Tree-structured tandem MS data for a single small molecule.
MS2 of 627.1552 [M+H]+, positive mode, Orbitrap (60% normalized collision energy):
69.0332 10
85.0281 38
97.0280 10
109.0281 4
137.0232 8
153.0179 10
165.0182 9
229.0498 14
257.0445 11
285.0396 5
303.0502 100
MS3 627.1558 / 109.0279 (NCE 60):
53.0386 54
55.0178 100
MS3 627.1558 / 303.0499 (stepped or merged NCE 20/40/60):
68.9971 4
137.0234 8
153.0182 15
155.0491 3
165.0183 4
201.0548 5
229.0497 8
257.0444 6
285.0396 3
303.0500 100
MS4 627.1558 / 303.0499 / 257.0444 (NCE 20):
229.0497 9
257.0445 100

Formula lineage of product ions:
C27H31O17+, minus C21H26O15 gives C6H5O2+
C27H31O17+, minus C12H20O10 gives C15H11O7+, minus CH2O2 gives C14H9O5+
State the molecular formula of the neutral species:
C27H30O17
What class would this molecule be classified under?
Flavonoid glycosides
Natural-product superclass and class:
Shikimates and Phenylpropanoids; Flavonoids; Flavonols
Elucidated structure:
O=c1c(OC2OC(CO)C(OC3OC(CO)C(O)C(O)C3O)C(O)C2O)c(-c2ccc(O)c(O)c2)oc2cc(O)cc(O)c12
